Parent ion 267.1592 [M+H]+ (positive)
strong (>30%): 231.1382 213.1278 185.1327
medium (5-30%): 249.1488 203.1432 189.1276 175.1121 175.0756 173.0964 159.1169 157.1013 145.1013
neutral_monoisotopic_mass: 266.1518
Chemical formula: C15H22O4
Formula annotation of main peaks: 231.1382 C15H19O2+, 213.1278 C15H17O+, 203.1432 C14H19O+, 185.1327 C14H17+, 173.0964 C12H13O+
Calc. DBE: 5
Predicted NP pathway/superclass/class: Terpenoids; Sesquiterpenoids; Guaiane sesquiterpenoids
What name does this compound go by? Zedoalactone c
Structure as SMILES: C12CC(C)(O)C3CCC(C)(O)C3CC1=C(C)C(=O)O2
The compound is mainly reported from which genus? Curcuma
MS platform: Orbitrap ID-X
CE: 30% (normalized)
